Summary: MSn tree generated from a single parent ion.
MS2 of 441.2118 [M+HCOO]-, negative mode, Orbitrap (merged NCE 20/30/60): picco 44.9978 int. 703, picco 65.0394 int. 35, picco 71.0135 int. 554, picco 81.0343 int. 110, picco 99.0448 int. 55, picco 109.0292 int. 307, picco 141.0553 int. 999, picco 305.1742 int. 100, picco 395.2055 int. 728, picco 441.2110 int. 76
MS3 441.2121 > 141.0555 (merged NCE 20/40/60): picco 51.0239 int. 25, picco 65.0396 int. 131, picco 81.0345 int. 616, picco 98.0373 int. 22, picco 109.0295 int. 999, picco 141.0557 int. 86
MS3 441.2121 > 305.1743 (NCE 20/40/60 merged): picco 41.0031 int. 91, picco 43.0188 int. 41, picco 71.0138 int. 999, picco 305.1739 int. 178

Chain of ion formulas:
C22H33O9- -(C15H24O6)-> C7H9O3-
C22H33O9- -(C4H8O5)-> C18H25O4-
{"formula": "C21H32O7", "smiles": "COC1OC(O)C2(CCC3(O2)C(C)CC2OC(=O)C4(C)CCCC3(C)C24)C1O"}
